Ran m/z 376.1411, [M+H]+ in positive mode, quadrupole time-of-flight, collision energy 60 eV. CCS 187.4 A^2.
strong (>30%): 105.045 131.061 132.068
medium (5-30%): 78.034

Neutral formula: C20H17N5O3
What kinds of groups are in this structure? amide; methoxy; benzene ring; pyridine; imidazole
Proposed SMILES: COc1ccc(NC(=O)c2cnccn2)cc1OCc1cn2ccccc2n1
